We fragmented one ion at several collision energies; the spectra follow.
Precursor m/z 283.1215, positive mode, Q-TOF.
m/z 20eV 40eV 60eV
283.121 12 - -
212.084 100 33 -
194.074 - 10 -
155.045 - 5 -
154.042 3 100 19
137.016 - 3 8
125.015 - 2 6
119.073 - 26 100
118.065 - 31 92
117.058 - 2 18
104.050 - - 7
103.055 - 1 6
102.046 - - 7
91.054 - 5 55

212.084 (C11H15ClNO+) rules the low-energy spectrum, and 119.073 (C8H9N+) rules the high-energy one.
Ionized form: [M+H]+
What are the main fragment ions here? 212.084 C11H15ClNO+; 154.042 C8H9ClN+; 119.073 C8H9N+; 118.065 C8H8N+; 117.058 C8H7N+; 91.054 C7H7+
Identify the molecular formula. C14H19ClN2O2
Annotated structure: CC(N)C(=O)N1CC(c2ccccc2Cl)OCC1C
Q: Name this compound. (2R)-2-amino-1-[2-(2-chlorophenyl)-5-methylmorpholin-4-yl]propan-1-one
